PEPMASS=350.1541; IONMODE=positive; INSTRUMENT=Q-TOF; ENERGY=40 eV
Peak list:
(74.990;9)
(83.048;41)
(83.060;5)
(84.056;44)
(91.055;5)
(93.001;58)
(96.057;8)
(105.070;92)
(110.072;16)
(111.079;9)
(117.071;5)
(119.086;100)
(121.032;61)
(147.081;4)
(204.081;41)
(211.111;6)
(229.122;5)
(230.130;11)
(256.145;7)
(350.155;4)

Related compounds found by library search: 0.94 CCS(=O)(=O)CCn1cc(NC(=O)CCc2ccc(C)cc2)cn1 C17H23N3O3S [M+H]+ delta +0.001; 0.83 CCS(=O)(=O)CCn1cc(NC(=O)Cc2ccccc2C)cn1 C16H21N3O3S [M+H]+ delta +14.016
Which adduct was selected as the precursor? [M+H]+
Which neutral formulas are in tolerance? C17H23N3O3S (+2.3 ppm), C20H19F4N (+4.2 ppm), C19H24ClNO3 (+6.7 ppm), C10H20FN9O2S (+6.7 ppm); 60 CHNOPSFCl formulas within 10 ppm
Formula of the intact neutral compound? C17H23N3O3S
Diagnostic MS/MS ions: 91.055 = benzyl/tropylium
Ring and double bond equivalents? 8
Translate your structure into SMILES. CCS(=O)(=O)CCn1cc(NC(=O)CCc2cccc(C)c2)cn1
Q: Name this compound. N-{1-[2-(ethanesulfonyl)ethyl]-1H-pyrazol-4-yl}-3-(3-methylphenyl)propanamide
